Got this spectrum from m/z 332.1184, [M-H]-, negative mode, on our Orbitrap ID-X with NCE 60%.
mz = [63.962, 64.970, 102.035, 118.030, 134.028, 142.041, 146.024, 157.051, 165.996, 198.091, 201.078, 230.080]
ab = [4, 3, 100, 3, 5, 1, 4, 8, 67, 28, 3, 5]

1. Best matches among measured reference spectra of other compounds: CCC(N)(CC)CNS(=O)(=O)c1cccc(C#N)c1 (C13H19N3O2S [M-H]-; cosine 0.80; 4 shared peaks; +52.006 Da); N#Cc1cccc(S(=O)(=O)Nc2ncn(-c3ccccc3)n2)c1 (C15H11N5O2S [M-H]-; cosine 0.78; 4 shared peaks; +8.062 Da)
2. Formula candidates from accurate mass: C15H19N5O2S (-0.8 ppm), C8H22ClFN7O2P (+3.5 ppm), C10H22F3N5S2 (-3.6 ppm), C9H25Cl2N7S (-3.7 ppm), C12H26ClFNO4P (-4.6 ppm); 28 CHNOPSFCl formulas within 5 ppm
3. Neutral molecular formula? C15H19N5O2S
4. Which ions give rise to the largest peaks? 198.091 C11H10N4-; 165.996 C7H4NO2S-; 157.051 C8H5N4-; 134.028 C4H8NO2S-; 63.962 O2S-
5. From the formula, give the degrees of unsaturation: 9
6. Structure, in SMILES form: C=CCNc1n[nH]c(-c2cccc(S(=O)(=O)N3CCCC3)c2)n1
